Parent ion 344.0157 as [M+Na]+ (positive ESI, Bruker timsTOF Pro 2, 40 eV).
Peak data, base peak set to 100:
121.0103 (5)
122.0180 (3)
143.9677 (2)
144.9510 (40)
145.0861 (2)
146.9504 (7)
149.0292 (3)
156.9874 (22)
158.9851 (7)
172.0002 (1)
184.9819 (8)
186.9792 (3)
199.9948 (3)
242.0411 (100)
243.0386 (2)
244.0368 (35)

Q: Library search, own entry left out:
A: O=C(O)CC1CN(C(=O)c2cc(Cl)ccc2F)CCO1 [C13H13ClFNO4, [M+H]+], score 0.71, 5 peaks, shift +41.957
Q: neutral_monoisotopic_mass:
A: 321.0260
Q: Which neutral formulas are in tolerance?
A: C12H16ClNO3S2 (+1.5 ppm), C9H12Cl2F3N3O2 (+1.9 ppm), C11H16NO4PS2 (+2.0 ppm), C8H9F2N7OS2 (-4.1 ppm); 87 CHNOPSFCl formulas within 10 ppm
Q: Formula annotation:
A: C12H16ClNO3S2
Q: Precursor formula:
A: C12H16ClNNaO3S2+
Q: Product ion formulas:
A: 242.0411 C11H13ClNOS+, 199.9948 C8H7ClNOS+, 184.9819 C8H6ClOS+, 144.9510 C5H2ClOS+
Q: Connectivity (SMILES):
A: CC(CS(C)(=O)=O)N(C(=O)c1ccc(Cl)s1)C1CC1
